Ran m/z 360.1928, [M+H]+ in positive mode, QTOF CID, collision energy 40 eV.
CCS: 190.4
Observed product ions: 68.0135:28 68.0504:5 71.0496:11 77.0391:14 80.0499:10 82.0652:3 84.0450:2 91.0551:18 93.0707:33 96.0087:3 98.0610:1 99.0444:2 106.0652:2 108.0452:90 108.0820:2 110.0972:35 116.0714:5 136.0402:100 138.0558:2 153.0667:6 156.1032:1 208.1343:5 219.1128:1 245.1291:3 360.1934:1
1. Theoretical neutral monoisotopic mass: 359.1845
2. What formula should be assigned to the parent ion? C19H26N3O4+
3. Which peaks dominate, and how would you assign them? 136.0402 C7H6NO2+, 110.0972 C7H12N+, 108.0452 C6H6NO+, 93.0707 C7H9+, 91.0551 C7H7+, 77.0391 C6H5+, 71.0496 C4H7O+, 68.0135 C3H2NO+
4. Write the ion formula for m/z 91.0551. C7H7+
5. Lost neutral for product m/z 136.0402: C12H20N2O2
6. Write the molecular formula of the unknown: C19H25N3O4
7. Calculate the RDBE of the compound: 9
8. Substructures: amide, methoxy, piperidine, pyrrolidine
9. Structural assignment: COC1(C(=O)NC2CC3CCC(C2)N3C(=O)c2conc2C2CC2)CC1
